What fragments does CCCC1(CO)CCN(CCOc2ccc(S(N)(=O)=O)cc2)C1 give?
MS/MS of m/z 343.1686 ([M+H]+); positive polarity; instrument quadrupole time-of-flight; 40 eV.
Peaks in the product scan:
* (82.0656 35) C5H8N+
* (96.0811 78) C6H10N+
* (101.0838 27) C5H11NO+
* (110.0968 35) C7H12N+
* (112.1124 16) C7H14N+
* (125.1200 15) C8H15N+
* (156.1387 100) C9H18NO+
* (170.1543 70) C10H20NO+
* (212.0379 44) C9H10NO3S+
* (325.1580 46) C16H25N2O3S+
* (343.1689 71) C16H27N2O4S+
